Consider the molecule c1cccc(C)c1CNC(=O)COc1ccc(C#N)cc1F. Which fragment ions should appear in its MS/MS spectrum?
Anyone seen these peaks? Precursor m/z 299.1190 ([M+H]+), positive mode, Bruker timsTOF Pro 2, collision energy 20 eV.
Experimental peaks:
105.070 ... 100
207.056 ... 12
179.062 ... 9
150.035 ... 5
Collision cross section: 172.8
